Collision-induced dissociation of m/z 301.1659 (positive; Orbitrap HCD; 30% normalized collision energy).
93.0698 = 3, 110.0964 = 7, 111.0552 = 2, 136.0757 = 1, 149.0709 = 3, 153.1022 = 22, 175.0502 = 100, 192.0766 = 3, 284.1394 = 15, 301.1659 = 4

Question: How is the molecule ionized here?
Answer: [M+H]+
Question: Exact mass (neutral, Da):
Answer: 300.1586
Question: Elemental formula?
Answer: C16H20N4O2
Question: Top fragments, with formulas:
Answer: 284.1394 C16H18N3O2+; 192.0766 C9H10N3O2+; 175.0502 C9H7N2O2+; 153.1022 C8H13N2O+; 149.0709 C8H9N2O+; 110.0964 C7H12N+; 93.0698 C7H9+
Question: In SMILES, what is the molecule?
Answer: Cn1cc(-c2ccoc2C(=O)N2CC3CCCC3(N)C2)cn1
